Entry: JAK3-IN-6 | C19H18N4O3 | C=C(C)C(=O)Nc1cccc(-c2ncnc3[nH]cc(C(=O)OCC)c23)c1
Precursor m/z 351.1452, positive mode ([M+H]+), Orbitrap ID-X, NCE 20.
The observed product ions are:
41.0384  3
69.0331  100
249.0767  4
287.0929  7
305.1034  27
351.1449  15
